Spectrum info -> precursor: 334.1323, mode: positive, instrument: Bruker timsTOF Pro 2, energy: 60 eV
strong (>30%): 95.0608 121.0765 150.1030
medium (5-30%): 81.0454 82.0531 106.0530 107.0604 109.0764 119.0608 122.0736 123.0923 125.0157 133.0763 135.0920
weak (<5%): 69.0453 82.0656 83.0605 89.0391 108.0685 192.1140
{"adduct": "[M+H]+", "diagnostic_ions": "125.0157 = chlorobenzyl", "formula": "C17H20ClN3O2", "smiles": "Cc1cc(Cl)ccc1OCC(=O)N1CCCC(c2ncc[nH]2)C1", "name": "2-(4-chloro-2-methylphenoxy)-1-[3-(1H-imidazol-2-yl)piperidin-1-yl]ethan-1-one"}
